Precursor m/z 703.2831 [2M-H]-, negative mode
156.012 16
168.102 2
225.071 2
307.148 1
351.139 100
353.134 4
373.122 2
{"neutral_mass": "352.1457", "formula": "C17H24N2O4S", "groups": "carboxylic acid; tertiary amine; sulfonamide; benzene ring; pyrrolidine", "smiles": "O=C(O)C1CC2CCCCC2N1CCNS(=O)(=O)c1ccccc1", "name": "1-(2-benzenesulfonamidoethyl)-octahydro-1H-indole-2-carboxylic acid", "instrument": "Bruker timsTOF Pro 2", "collision_energy": "20/40/60 eV combined", "ccs": "252.8"}
